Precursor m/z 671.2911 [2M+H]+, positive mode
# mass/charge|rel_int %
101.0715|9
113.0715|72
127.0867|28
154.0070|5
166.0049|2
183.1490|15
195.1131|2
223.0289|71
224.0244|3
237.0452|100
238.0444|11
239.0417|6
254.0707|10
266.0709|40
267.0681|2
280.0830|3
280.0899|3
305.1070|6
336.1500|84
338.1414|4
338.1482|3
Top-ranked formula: C15H21N5O2S
Which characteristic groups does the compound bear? amide; tertiary amine; piperazine; thiazole
Inferred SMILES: CN1CCN(C(=O)c2nnc(-c3cscn3)o2)CC1C(C)(C)C
Which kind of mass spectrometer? Bruker timsTOF Pro 2
Energy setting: 60 eV
CCS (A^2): 259.8
